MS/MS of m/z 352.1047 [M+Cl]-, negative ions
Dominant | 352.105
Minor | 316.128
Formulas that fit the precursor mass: C14H18F3N3O2 (+0.6 ppm), C9H19ClF3N7 (+3.3 ppm), C17H17F2N3O (+4.2 ppm); 20 CHNOPSFCl formulas within 5 ppm. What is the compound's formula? C14H18F3N3O2. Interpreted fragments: 316.128 C14H17F3N3O2-. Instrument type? Orbitrap ID-X. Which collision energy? 15% (normalized).
